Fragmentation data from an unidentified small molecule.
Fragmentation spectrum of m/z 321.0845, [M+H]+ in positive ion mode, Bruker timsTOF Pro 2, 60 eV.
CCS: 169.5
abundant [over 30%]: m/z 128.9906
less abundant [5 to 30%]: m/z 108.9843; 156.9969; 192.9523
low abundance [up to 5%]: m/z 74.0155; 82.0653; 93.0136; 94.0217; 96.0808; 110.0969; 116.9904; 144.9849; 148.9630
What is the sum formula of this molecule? C13H18ClFN2O2S. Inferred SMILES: CC(N)C1CCCN(S(=O)(=O)c2cccc(Cl)c2F)C1.
